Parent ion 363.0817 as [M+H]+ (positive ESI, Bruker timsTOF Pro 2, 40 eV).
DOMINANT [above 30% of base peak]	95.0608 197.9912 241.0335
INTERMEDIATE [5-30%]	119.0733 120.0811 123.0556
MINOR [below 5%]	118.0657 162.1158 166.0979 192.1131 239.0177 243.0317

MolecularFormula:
C16H19BrN4O
What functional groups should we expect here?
amide, aniline nitrogen, benzene ring, piperazine, pyrazole, aryl bromide
Deduced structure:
Cc1cc(CC(=O)N2CCN(c3cccc(Br)c3)CC2)n[nH]1
